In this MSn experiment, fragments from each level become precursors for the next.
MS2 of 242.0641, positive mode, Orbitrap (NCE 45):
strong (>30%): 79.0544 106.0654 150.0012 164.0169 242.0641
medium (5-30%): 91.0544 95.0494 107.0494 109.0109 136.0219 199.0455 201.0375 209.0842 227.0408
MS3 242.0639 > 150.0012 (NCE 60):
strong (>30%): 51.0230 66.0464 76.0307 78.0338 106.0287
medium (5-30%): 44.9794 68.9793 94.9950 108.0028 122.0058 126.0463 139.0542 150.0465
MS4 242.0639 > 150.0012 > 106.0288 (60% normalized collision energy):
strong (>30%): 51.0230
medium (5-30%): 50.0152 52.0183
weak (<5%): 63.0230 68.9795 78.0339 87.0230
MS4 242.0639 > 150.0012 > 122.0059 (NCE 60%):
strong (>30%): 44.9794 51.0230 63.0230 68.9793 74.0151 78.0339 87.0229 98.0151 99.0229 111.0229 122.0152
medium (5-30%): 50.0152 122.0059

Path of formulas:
C14H12NOS+ -(C7H8)-> C7H4NOS+ -(CS)-> C6H4NO+
C14H12NOS+ -(C7H8)-> C7H4NOS+ -(CO)-> C6H4NS+
Adduct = [M+H]+
Formula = C14H11NOS
Class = Organoheterocyclic compounds / Benzothiazoles
Smiles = Cc1ccc(-n2sc3ccccc3c2=O)cc1
Name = PBIT
